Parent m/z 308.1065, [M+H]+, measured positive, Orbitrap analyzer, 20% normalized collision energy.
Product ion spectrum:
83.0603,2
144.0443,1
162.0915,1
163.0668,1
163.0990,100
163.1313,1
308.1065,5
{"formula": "C14H17N3O3S", "precursor_ion": "C14H18N3O3S+", "fragments": "163.0990 C10H13NO+", "smiles": "CCC1CN(S(=O)(=O)c2cn(C)cn2)c2ccccc2O1"}
